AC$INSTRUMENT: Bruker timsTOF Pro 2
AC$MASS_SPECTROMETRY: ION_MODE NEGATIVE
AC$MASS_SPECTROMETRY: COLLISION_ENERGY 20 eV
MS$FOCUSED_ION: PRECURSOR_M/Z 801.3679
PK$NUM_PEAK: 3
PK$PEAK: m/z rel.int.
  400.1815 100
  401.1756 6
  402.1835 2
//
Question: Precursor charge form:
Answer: [2M-H]-
Question: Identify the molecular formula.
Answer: C20H27N5O2S
